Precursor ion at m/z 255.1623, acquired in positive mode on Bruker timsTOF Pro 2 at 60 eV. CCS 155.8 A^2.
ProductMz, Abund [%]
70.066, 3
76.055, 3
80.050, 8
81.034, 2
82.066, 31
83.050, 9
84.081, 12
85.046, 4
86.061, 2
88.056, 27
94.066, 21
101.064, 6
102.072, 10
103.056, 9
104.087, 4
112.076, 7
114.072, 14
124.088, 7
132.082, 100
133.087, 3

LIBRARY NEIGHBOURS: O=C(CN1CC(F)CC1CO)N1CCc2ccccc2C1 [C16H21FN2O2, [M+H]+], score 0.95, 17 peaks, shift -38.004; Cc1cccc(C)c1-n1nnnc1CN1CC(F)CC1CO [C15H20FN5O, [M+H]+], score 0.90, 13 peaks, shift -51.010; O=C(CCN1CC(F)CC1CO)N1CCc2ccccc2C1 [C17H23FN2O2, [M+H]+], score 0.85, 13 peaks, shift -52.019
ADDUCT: [M+H]+
NEUTRAL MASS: 254.1543
CANDIDATE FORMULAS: C9H20F2N4O2 (-1.6 ppm), C12H19FN4O (+2.9 ppm), C10H24FN2O2P (-3.6 ppm), C15H18N4 (+7.4 ppm), C11H23FO5 (+8.2 ppm); 9 CHNOPSFCl formulas within 10 ppm
FORMULA: C12H19FN4O
FRAGMENTS: 132.082 C6H11FNO+; 114.072 C6H9FN+; 88.056 C4H7FN+; 84.081 C5H10N+; 82.066 C5H8N+
SMILES: Cc1nnc(CN2CC(F)CC2CO)n1C1CC1
